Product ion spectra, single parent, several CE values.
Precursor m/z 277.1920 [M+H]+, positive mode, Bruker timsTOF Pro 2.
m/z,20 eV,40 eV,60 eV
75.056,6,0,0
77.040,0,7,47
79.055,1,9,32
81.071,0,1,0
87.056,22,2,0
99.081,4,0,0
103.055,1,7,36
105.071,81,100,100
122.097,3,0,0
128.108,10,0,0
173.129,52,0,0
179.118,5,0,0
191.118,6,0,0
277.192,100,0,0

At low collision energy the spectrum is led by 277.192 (C16H25N2O2+); at high energy, 105.071 (C8H9+) takes over.
Identify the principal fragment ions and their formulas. 173.129 C8H17N2O2+, 128.108 C7H14NO+, 105.071 C8H9+, 103.055 C8H7+, 79.055 C6H7+, 77.040 C6H5+. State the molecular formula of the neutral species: C16H24N2O2. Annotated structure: c1ccccc1C(C)NC(=O)CNC(C)C1CCOC1.
